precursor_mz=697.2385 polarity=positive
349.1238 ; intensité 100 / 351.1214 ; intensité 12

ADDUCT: [2M+H]+
FORMULA: C17H18ClFN4O
INSTRUMENT: Bruker timsTOF Pro 2
COLLISION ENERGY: 20 eV
CCS: 257.6
